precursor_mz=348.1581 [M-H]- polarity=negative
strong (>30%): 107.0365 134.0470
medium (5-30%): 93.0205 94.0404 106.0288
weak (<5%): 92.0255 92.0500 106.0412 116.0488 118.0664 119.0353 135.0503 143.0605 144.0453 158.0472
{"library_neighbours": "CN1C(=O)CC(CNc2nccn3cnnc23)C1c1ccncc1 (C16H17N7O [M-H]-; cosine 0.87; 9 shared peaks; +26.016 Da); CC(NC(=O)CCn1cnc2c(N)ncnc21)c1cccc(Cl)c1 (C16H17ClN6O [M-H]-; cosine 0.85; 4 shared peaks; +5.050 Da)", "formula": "C18H19N7O", "precursor_ion": "C18H18N7O-", "smiles": "O=C1CC(CNc2nccn3cnnc23)C(c2cccnc2)N1C1CC1", "instrument": "Bruker timsTOF Pro 2", "collision_energy": "60 eV", "ccs": "184.3"}
